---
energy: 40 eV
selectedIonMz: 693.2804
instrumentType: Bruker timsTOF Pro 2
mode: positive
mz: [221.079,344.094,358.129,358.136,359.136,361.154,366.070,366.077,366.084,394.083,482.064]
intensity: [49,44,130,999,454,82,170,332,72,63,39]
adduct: [2M+Na]+
neutral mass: 335.1445
formula: C17H19F2N3O2
rdbe: 9
